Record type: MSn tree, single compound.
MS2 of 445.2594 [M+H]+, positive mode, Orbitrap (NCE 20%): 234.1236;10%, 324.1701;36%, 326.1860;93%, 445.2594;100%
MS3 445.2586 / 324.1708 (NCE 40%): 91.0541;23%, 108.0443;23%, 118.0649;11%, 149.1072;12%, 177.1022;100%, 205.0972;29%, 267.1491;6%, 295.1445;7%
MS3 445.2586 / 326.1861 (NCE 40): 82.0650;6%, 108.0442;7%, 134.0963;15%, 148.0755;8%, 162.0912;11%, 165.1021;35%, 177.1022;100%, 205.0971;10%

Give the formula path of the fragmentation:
C27H33N4O2+, minus C8H11N gives C19H22N3O2+
C27H33N4O2+, minus C8H9N gives C19H24N3O2+
{"formula": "C27H32N4O2", "smiles": "Cc1ccc(NC(=O)Cn2c(C(C)C)nc3c(c2=O)CN(Cc2ccccc2)CC3)cc1C"}
